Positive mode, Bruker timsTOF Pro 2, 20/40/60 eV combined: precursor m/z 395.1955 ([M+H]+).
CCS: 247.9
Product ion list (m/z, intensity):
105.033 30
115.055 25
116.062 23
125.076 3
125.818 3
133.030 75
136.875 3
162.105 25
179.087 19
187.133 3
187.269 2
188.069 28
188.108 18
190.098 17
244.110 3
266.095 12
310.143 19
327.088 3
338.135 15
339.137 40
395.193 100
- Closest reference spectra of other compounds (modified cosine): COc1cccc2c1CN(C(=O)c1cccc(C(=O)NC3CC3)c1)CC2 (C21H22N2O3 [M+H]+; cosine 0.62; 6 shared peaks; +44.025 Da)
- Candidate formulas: C16H28F6N2S (+1.2 ppm), C23H26N2O4 (-2.6 ppm), C18H26N4O6 (+7.6 ppm); 90 CHNOPSFCl formulas within 10 ppm
- Chemical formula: C23H26N2O4
- Precursor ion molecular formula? C23H27N2O4+
- Note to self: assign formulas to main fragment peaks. 339.137 C19H19N2O4+; 133.030 C8H5O2+; 105.033 C7H5O+
- Best-matching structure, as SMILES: C1Cc2cc(OC)c(OC)cc2CCN1C(=O)c1cccc(C(=O)NC2CC2)c1
